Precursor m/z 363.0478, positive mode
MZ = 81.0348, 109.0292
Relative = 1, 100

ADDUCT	[M+H]+
CANDIDATE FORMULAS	C16H14N2O4S2 (+2.8 ppm), C11H20FO6PS2 (-4.9 ppm), C11H14F3O8P (+7.4 ppm); 164 CHNOPSFCl formulas within 10 ppm
FORMULA	C16H14N2O4S2
PRECURSOR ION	C16H15N2O4S2+
SMILES	c1ccc(NS(=O)(=O)c2cccs2)c(NC(=O)c2ccoc2C)c1
INSTRUMENT	Bruker timsTOF Pro 2
COLLISION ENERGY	60 eV
CCS	175.9
